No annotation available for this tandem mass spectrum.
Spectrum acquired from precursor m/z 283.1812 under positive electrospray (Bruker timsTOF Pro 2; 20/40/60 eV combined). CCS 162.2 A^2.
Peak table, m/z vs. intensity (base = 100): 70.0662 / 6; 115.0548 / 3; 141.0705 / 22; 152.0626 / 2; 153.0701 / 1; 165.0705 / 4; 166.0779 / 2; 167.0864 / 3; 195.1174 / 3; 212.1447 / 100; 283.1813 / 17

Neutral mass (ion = [M+H]+): 283.1812 - 1.0073 = 282.1739 Da.
My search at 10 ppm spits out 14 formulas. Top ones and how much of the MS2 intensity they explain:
C18H22N2O +2.5 ppm, 96%
C8H20F2N8O +3.9 ppm, 93%
C8H23FN8S -4.0 ppm, 2%
C10H26N4O3S +4.8 ppm, 94%
C11H19FN8 +8.0 ppm, 81%
Assigned: C18H22N2O; ppm error +2.5; rings + double bonds 9.
Fragment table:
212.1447 C15H18N+, loss of C3H5NO
167.0864 C13H11+, loss of C5H12N2O
165.0705 C13H9+, loss of C5H14N2O
141.0705 C11H9+, loss of C7H14N2O
70.0662 C4H8N+, loss of C14H15NO; pyrrolinium (proline/pyrrolidine immonium)
The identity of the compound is CC(N)C(=O)N1CCCC1Cc1ccc2ccccc2c1, formula C18H22N2O.
